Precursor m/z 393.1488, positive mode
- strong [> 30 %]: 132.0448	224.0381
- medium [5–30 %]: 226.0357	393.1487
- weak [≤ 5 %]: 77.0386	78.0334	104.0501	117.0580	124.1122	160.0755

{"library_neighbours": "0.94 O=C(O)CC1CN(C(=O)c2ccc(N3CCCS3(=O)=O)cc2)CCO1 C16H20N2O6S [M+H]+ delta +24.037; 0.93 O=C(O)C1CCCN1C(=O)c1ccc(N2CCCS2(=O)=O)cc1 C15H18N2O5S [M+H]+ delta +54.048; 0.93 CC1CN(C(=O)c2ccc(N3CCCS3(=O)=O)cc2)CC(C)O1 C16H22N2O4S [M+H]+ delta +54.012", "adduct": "[M+H]+", "candidate_formulas": "C9H20ClF3N10O2 (+1.0 ppm), C19H24N2O5S (+2.4 ppm), C13H29FN2O6S2 (-9.1 ppm); 144 CHNOPSFCl formulas within 10 ppm", "formula": "C19H24N2O5S", "fragments": "224.0381 C10H10NO3S+; 132.0448 C8H6NO+; 104.0501 C7H6N+", "smiles": "O=C(O)C1CC2CCCCC2N1C(=O)c1ccc(N2CCCS2(=O)=O)cc1", "instrument": "Bruker timsTOF Pro 2", "collision_energy": "20/40/60 eV combined", "ccs": "195.6"}
